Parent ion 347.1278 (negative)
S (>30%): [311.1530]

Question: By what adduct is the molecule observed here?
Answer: [M+Cl]-
Question: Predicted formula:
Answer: C17H20N4O2
Question: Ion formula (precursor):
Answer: C17H20ClN4O2-
Question: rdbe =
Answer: 10
Question: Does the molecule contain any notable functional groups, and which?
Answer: amide; benzene ring; piperidine; pyrazole
Question: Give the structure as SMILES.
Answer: CNC(=O)c1cccc(C(=O)N2CCCCC2c2ccn[nH]2)c1
Question: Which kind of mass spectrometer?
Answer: Orbitrap ID-X
Question: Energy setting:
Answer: NCE 20/30/60 merged
